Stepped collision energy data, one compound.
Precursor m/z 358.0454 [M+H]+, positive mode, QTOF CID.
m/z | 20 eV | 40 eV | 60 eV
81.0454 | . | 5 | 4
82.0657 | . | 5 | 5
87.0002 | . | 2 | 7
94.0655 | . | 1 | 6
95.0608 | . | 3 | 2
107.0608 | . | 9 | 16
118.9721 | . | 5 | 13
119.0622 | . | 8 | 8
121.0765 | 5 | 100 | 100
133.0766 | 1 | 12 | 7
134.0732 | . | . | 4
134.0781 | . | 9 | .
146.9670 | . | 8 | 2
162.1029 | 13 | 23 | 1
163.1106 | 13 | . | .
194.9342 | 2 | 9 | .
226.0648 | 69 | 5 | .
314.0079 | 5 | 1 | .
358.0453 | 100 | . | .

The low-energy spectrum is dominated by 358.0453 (C14H17ClN3O2S2+), the high-energy spectrum by 121.0765 (C7H9N2+).
fragments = 226.0648 C9H12N3O2S+, 162.1029 C9H12N3+, 133.0766 C8H9N2+, 121.0765 C7H9N2+, 118.9721 C4H4ClS+, 107.0608 C6H7N2+
formula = C14H16ClN3O2S2
smiles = Cc1cc(S(=O)(=O)N2CCC(c3ccncn3)CC2)sc1Cl
name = 4-{1-[(5-chloro-4-methylthiophen-2-yl)sulfonyl]piperidin-4-yl}pyrimidine
